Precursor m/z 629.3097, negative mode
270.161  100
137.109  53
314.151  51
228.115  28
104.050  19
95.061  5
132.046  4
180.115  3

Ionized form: [2M-H]-. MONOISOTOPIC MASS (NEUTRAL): 315.1583. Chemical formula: C17H21N3O3. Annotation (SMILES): CCCn1nc(C)c(C(=O)NCc2cccc(C(=O)O)c2)c1C. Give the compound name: 3-{[(3,5-dimethyl-1-propyl-1H-pyrazol-4-yl)formamido]methyl}benzoic acid. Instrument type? Bruker timsTOF Pro 2. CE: 60 eV. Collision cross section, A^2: 249.4.
